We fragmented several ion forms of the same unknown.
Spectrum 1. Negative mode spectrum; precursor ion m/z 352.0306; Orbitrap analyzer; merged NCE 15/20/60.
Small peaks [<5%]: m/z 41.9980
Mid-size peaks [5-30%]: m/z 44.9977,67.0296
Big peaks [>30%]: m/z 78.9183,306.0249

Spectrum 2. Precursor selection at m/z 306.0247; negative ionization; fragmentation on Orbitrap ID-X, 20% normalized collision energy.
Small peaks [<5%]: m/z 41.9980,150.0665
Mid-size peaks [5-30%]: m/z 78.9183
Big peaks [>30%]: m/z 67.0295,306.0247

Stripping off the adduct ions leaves 307.0324 from 352.0306 as [M+HCOO]-; 307.0320 from 306.0247 as [M-H]-.
Composition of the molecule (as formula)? C13H14BrN3O
Which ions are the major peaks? from the [M+HCOO]- precursor, 306.0249 C13H13BrN3O-; 78.9183 Br-; 67.0296 C3H3N2-
Putative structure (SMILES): O=C(NCCCn1ccnc1)c1cccc(Br)c1
Which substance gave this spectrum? 3-bromo-N-[3-(1H-imidazol-1-yl)propyl]benzamide
